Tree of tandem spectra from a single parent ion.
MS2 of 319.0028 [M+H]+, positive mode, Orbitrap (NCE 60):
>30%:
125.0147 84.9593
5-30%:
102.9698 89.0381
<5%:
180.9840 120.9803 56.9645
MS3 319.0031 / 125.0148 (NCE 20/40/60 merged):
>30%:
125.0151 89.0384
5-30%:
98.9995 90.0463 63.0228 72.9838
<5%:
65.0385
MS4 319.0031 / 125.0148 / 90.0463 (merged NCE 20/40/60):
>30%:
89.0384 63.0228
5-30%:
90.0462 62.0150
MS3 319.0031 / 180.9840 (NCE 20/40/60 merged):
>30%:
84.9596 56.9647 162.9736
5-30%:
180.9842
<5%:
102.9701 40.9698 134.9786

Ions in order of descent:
C11H7ClF3N4S+, minus C4HF3N4S gives C7H6Cl+, minus Cl gives C7H6+
Formula: C11H6ClF3N4S
Smiles: FC(F)(F)c1nnc2sc(Cc3ccccc3Cl)nn12
